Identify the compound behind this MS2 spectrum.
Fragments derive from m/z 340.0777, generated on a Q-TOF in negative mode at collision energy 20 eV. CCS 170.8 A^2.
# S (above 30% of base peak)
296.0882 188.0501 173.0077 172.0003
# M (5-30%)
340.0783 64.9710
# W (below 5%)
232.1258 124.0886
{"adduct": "[M-H]-", "neutral_mass": "341.0846", "precursor_ion": "C14H15FN3O4S-", "fragments": "296.0882 C13H15FN3O2S-; 188.0501 C6H10N3O2S-; 173.0077 C7H6FO2S-", "formula": "C14H16FN3O4S", "rdbe": "8", "groups": "carboxylic acid; aniline nitrogen; sulfonamide; benzene ring; pyrazole; aryl fluoride", "smiles": "CCN(c1cnn(C)c1)S(=O)(=O)c1cc(F)c(C)c(C(=O)O)c1", "name": "5-[ethyl(1-methyl-1H-pyrazol-4-yl)sulfamoyl]-3-fluoro-2-methylbenzoic acid"}
